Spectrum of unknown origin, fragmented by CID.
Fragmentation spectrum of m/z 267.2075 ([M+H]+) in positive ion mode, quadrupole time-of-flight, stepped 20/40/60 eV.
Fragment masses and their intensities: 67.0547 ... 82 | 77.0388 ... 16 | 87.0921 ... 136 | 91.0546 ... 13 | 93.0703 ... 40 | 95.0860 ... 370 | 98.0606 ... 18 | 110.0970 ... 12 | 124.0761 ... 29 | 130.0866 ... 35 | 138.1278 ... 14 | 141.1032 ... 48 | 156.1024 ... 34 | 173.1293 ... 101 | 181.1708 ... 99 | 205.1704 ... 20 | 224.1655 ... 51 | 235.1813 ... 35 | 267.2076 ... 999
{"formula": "C15H26N2O2", "smiles": "COCCC(=O)N1CCN(C2CC3CCC2C3)CC1", "name": "1-(4-{bicyclo[2.2.1]heptan-2-yl}piperazin-1-yl)-3-methoxypropan-1-one"}
